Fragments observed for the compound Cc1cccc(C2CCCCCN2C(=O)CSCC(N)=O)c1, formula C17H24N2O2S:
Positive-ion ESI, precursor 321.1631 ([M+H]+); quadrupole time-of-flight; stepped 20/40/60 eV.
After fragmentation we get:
# intermediate (5-30%)
202.160 [C14H20N+]	190.160 [C13H20N+]	171.118 [C13H15+]	157.102 [C12H13+]	129.071 [C10H9+]	128.063 [C10H8+]
# dominant (above 30% of base peak)
321.163 [C17H25N2O2S+]	304.137 [C17H22NO2S+]	276.142 [C16H22NOS+]	185.133	143.086 [C11H11+]	131.086 [C10H11+]	105.070 [C8H9+]
